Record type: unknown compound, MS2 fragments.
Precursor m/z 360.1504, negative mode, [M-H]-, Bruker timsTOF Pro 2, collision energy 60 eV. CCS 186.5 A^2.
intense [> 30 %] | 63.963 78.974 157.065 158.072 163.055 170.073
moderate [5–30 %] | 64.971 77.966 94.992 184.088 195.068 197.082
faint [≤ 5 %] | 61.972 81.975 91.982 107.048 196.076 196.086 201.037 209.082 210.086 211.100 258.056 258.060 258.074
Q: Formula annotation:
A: C17H23N5O2S
Q: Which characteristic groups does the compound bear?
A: sulfonamide, benzene ring, piperidine
Q: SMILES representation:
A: O=S(=O)(NC1CCc2nnc(-c3ccccc3)n2C1)N1CCCCC1
